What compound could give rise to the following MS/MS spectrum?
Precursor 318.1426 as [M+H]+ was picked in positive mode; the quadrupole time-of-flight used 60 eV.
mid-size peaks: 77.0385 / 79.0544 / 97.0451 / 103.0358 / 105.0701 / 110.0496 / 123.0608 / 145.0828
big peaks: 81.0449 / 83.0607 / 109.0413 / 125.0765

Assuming [M+H]+, what neutral mass results? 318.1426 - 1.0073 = 317.1353 Da.
Formula: C14H18F3N3O2, +0.7 ppm, RDBE 6 (one of 40 candidates at 10 ppm).
Identify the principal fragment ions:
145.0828 C8H11F2+, loss of C6H8FN3O2
125.0765 C8H10F+, loss of C6H9F2N3O2
123.0608 C8H8F+, loss of C6H11F2N3O2
105.0701 C8H9+, loss of C6H10F3N3O2
103.0358 C5H5F2+, loss of C9H14FN3O2
97.0451 C6H6F+, loss of C8H13F2N3O2
83.0607 C4H7N2+, loss of C10H12F3NO2
81.0449 C4H5N2+, loss of C10H14F3NO2
79.0544 C6H7+, loss of C8H12F3N3O2
Observed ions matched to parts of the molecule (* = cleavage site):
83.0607 *Nc1c[nH]c(*)c1
81.0449 *Nc1c[nH]c(*)c1
79.0544 *C1CCC(*)CC1
Correct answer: NC(=O)c1cc(NC(=O)CC2CCC(C(F)(F)F)CC2)c[nH]1 with formula C14H18F3N3O2
Spatial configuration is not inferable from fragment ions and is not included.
